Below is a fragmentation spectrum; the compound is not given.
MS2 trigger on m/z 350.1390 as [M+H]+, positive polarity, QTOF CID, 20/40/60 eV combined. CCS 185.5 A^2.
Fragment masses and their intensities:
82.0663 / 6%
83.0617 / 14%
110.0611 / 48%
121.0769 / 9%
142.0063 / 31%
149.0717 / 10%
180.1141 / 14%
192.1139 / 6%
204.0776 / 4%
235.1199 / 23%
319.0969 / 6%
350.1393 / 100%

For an [M+H]+ ion, the uncharged species has mass 350.1390 - 1.0073 = 349.1317 Da.
formula_candidates=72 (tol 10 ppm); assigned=C16H20ClN5O2; error=+3.4 ppm; rdbe=9
Candidate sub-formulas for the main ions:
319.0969 C15H16ClN4O2+, loss of methylamine (CH5N)
192.1139 C10H14N3O+, loss of C6H7ClN2O
149.0717 C8H9N2O+, loss of C8H12ClN3O
142.0063 C6H5ClNO+, loss of C10H16N4O
121.0769 C7H9N2+, loss of C9H12ClN3O2
110.0611 C6H8NO+, loss of C10H13ClN4O
83.0617 C4H7N2+, loss of C12H14ClN3O2
Best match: CN1C(=O)CC(CNC(=O)c2cc(Cl)cn2C)C1c1nccn1C [C16H20ClN5O2]
